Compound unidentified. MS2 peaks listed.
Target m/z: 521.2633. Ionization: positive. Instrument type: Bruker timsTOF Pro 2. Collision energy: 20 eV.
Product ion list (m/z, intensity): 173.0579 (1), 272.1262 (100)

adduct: [2M+Na]+
neutral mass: 249.1365
precursor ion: C28H38N2NaO6+
fragments: 272.1262 C14H19NNaO3+
formula: C14H19NO3
rdbe: 6
groups: carboxylic acid, amide, benzene ring
smiles: CCc1ccc(C(=O)N(C)C(CC)C(=O)O)cc1
